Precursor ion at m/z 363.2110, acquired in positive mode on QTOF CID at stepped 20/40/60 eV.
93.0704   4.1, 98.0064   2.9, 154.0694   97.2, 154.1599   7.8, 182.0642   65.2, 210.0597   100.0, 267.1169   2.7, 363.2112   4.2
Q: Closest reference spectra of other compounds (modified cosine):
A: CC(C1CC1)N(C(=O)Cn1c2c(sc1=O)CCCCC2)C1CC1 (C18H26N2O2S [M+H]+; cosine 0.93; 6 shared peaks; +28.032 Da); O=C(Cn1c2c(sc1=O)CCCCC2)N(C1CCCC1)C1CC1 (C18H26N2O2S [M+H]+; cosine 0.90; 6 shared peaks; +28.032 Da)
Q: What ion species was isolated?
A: [M+H]+
Q: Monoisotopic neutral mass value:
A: 362.2028
Q: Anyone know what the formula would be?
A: C20H30N2O2S
Q: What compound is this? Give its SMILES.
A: CC1CCC(N(C(=O)Cn2c3c(sc2=O)CCCCC3)C2CC2)CC1
